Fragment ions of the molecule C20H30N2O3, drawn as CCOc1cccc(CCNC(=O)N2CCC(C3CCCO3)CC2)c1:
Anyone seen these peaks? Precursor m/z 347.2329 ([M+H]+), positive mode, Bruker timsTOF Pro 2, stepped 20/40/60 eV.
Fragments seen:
INTENSE, over 30%: m/z 138.128 156.139 182.118 347.234
MODERATE, 5 to 30%: m/z 96.081 121.066
FAINT, up to 5%: m/z 67.055 71.050 77.040 79.055 81.071 82.066 84.082 91.055 93.070 95.086 109.102 110.098 154.123
CCS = 185.3
